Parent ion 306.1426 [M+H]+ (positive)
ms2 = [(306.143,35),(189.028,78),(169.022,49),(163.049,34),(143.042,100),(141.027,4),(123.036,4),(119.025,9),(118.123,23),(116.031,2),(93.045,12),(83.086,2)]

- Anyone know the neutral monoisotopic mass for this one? 305.1351
- Formula: C13H18F3N3O2
- Precursor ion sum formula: C13H19F3N3O2+
- Which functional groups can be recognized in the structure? alcohol; urea; pyridine; trifluoromethyl
- Compound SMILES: CC(C)(C)C(CO)NC(=O)Nc1ccc(C(F)(F)F)nc1
- Identify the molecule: 3-[(2S)-1-hydroxy-3,3-dimethylbutan-2-yl]-1-[6-(trifluoromethyl)pyridin-3-yl]urea
- MS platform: Bruker timsTOF Pro 2
- Which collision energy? stepped 20/40/60 eV
- Collision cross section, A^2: 170.7
